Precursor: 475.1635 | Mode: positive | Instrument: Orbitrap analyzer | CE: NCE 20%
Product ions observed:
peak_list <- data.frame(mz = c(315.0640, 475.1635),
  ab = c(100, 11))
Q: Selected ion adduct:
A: [M+H]+
Q: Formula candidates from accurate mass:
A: C15H20F6N8O3 (-0.1 ppm), C23H19FN8O3 (-0.4 ppm), C17H33Cl2N4O5P (-0.7 ppm), C25H23ClN6O2 (-1.9 ppm), C13H26F4N4O10 (-4.8 ppm); 164 CHNOPSFCl formulas within 5 ppm
Q: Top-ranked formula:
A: C25H23ClN6O2
Q: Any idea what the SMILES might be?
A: O=C(CCCc1nnc2c(=O)n(-c3ccc(Cl)cc3)ccn12)NCCc1c[nH]c2ccccc12
Q: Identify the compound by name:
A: 4-[7-(4-CHLOROPHENYL)-8-OXO-7H,8H-[1,2,4]TRIAZOLO[4,3-A]PYRAZIN-3-YL]-N-[2-(1H-INDOL-3-YL)ETHYL]BUTANAMIDE
